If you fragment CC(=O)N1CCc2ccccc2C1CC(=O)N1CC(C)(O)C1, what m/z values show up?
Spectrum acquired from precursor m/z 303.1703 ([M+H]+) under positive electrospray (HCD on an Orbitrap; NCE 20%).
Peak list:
#mass/charge	norm. int.	Annotation
130.0863	16	C6H12NO2+
132.0809	19	C9H10N+
174.0915	100	C11H12NO+
216.1022	49	C13H14NO2+
303.1708	5	C17H23N2O3+
